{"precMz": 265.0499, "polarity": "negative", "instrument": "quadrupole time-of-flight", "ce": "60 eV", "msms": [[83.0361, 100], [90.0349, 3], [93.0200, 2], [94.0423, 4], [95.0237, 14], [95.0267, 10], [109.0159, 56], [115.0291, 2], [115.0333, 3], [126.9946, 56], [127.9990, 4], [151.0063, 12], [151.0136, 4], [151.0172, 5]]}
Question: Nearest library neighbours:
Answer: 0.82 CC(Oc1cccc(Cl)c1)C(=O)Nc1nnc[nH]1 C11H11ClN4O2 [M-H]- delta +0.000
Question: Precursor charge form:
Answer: [M-H]-
Question: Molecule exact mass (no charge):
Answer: 266.0571
Question: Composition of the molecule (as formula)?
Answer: C11H11ClN4O2
Question: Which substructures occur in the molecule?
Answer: amide; benzene ring; aryl chloride
Question: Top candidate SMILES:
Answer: CC(Oc1ccccc1Cl)C(=O)Nc1nnc[nH]1
